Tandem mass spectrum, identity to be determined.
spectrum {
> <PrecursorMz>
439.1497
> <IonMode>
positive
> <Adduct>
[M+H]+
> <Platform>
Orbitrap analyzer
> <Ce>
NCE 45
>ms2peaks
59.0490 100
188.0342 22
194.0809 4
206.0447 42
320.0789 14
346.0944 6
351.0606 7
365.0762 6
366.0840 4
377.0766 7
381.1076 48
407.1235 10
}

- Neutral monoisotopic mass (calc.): 438.1427
- Annotated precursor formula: C23H23N2O7+
- For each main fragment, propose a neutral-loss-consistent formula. 407.1235 C22H19N2O6+, 381.1076 C20H17N2O6+, 377.0766 C20H13N2O6+, 320.0789 C18H12N2O4+, 59.0490 C3H7O+
- Note: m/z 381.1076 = C20H17N2O6+
- So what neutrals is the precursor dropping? CH4O (methanol) to 407.1235
- Empirical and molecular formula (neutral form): C23H22N2O7
- How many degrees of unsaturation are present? 14
- Which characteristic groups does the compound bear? methoxy; benzene ring; pyrimidine
- Report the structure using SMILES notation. c1(=O)c2c(=O)c3ccccc3oc2nc(-c2cc(OC)c(OC)c(OC)c2)n1CCOC
